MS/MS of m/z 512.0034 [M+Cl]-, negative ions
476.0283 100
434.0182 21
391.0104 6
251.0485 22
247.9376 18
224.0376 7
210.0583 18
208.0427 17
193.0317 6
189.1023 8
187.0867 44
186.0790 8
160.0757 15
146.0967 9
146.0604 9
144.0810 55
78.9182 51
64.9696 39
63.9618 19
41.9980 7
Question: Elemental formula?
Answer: C20H20BrN3O4S
Question: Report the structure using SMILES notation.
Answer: CC(=O)Nc1onc(C)c1-c1ccc(C)c(S(=O)(=O)NCc2ccc(Br)cc2)c1
Question: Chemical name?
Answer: N-[4-(3-{[(4-BROMOPHENYL)METHYL]SULFAMOYL}-4-METHYLPHENYL)-3-METHYL-1,2-OXAZOL-5-YL]ACETAMIDE
Question: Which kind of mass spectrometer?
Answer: Orbitrap ID-X, MSn scans merged into one pseudo-MS2
Question: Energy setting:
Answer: NCE 15/20/40/60 merged
